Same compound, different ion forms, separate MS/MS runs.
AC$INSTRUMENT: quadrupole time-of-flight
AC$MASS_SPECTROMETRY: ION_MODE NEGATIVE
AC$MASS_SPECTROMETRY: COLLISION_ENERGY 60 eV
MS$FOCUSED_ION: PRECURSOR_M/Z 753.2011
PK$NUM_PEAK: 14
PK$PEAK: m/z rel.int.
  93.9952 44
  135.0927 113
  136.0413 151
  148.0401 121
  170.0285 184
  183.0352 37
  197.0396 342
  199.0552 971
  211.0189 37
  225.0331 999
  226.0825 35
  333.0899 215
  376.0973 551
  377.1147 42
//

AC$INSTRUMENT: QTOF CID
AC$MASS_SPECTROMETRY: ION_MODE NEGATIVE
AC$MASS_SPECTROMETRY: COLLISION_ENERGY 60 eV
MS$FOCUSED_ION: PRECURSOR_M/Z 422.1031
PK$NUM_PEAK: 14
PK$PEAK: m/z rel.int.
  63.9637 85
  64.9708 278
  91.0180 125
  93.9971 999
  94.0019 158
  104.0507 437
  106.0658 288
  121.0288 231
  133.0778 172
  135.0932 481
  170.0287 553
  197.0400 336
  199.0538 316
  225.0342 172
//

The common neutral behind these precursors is 377.1042 from 753.2011 as [2M-H]-; 377.1049 from 422.1031 as [M+HCOO]-.
FORMULA: C17H19N3O5S
FRAGMENTS: from the [2M-H]- precursor, 376.0973 C17H18N3O5S-; 225.0331 C9H9N2O3S-; 170.0285 C7H8NO2S-; 148.0401 C8H6NO2-; 136.0413 C7H6NO2-
SMILES: CNS(=O)(=O)c1cccc(CNC(=O)NCc2ccc3c(c2)OCO3)c1
NAME: 3-[(1,3-dioxaindan-5-yl)methyl]-1-{[3-(methylsulfamoyl)phenyl]methyl}urea
